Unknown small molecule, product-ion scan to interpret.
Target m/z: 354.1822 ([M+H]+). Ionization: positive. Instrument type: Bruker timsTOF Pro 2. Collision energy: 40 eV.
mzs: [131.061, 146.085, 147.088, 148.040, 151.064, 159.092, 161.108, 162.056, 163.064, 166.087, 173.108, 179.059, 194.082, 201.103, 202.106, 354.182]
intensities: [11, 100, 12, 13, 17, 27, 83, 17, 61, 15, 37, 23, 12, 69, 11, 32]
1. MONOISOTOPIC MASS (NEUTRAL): 353.1739
2. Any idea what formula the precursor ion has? C20H24N3O3+
3. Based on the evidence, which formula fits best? C20H23N3O3
4. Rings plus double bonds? 11
5. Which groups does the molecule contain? amide; methoxy; benzene ring; imidazole
6. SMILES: CCCc1nc2ccccc2n1CC(=O)Nc1ccc(OC)cc1OC
7. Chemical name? N-(2,4-dimethoxyphenyl)-2-(2-propyl-1H-1,3-benzodiazol-1-yl)acetamide
